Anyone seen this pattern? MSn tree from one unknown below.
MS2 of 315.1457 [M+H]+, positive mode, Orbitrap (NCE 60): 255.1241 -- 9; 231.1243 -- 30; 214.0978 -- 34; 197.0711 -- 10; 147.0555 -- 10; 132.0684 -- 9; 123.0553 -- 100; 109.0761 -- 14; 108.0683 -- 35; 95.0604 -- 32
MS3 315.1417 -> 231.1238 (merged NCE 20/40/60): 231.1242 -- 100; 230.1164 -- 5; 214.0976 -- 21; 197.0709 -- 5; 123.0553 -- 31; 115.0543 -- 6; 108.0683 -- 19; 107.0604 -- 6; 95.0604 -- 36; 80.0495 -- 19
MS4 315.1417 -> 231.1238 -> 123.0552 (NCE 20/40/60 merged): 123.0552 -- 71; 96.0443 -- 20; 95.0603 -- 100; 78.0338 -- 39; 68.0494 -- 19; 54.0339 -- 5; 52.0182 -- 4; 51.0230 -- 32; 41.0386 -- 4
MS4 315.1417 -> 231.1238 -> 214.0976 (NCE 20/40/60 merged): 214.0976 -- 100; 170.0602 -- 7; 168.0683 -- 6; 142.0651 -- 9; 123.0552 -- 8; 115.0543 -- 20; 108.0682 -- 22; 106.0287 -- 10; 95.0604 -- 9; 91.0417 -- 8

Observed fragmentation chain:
C16H19N4O3+ -(C4H4O2)-> C12H15N4O+ -(C6H8N2)-> C6H7N2O+
C16H19N4O3+ -(C4H4O2)-> C12H15N4O+ -(H3N)-> C12H12N3O+
Q: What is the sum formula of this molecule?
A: C16H18N4O3
Q: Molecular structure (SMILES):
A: CC(=O)Nc1ccc(Oc2ccc(NC(C)=O)c(N)c2)cc1N
